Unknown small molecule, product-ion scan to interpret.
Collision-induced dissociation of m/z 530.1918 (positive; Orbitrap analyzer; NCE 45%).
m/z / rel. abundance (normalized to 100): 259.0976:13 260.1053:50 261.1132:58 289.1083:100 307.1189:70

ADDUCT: [M+H]+
NEUTRAL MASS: 529.1838
FORMULA: C28H22F3N7O
RDBE: 20
GROUPS: amide, aniline nitrogen, benzene ring, pyridine, imidazole, pyrimidine, trifluoromethyl
SMILES: Cc1cn(-c2cc(NC(=O)c3ccc(C)c(Nc4nccc(-c5cccnc5)n4)c3)cc(C(F)(F)F)c2)cn1
NAME: Nilotinib
